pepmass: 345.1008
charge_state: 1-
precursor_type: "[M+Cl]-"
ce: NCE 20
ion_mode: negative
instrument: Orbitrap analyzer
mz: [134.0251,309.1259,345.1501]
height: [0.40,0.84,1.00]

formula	C18H18N2O3
precursor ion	C18H18ClN2O3-
smiles	Cc1cc(C)cc(NC(=O)CCn2c(=O)oc3ccccc32)c1
